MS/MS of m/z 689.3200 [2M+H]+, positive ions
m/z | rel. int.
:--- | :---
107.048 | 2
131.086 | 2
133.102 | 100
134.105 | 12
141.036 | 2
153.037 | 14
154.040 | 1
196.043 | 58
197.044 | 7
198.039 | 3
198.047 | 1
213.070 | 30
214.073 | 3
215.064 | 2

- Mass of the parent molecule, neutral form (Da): 344.1558
- MolecularFormula: C19H24N2O2S
- Key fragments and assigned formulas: 196.043 C9H10NO2S+; 153.037 C8H9OS+; 133.102 C10H13+
- Identify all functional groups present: urea; benzene ring
- Which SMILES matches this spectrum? Cc1cccc(C(C)NC(=O)NCc2ccc(S(C)=O)cc2)c1C
- Which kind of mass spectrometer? Bruker timsTOF Pro 2
- Energy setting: 60 eV
- Collision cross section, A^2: 250.2
